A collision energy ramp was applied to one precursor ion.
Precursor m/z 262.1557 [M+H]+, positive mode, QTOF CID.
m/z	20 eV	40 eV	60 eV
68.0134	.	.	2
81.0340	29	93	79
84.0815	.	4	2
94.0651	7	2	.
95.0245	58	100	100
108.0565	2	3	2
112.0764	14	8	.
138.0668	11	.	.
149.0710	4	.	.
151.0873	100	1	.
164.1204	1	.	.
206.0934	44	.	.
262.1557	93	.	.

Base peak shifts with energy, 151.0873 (C8H11N2O+) first, then 95.0245 (C4H3N2O+) at the top of the ramp.
Which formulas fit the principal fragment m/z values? 206.0934 C10H12N3O2+; 151.0873 C8H11N2O+; 138.0668 C6H8N3O+; 112.0764 C6H10NO+; 95.0245 C4H3N2O+; 81.0340 C5H5O+
Based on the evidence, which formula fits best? C14H19N3O2
Structure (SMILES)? CN(Cc1ccoc1)C(=O)c1cnn(C(C)(C)C)c1
Molecule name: 1-tert-butyl-N-[(furan-3-yl)methyl]-N-methyl-1H-pyrazole-4-carboxamide
